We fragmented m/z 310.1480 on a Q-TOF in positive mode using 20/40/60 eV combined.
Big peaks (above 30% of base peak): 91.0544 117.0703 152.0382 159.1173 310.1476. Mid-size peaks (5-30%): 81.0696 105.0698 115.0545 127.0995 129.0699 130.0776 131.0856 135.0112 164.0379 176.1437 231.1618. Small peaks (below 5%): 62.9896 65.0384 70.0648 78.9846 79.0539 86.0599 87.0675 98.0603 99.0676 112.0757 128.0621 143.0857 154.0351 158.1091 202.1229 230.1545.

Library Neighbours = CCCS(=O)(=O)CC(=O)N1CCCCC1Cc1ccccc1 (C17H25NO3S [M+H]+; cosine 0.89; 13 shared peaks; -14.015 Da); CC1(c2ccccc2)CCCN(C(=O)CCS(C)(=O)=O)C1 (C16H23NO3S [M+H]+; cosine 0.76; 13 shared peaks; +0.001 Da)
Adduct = [M+H]+
Formula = C16H23NO3S
Fragments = 159.1173 C12H15+; 152.0382 C4H10NO3S+; 131.0856 C10H11+; 117.0703 C9H9+; 91.0544 C7H7+
Diagnostic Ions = 91.0544 = benzyl/tropylium
Smiles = CC(C(=O)N1CCCC1CCc1ccccc1)S(C)(=O)=O
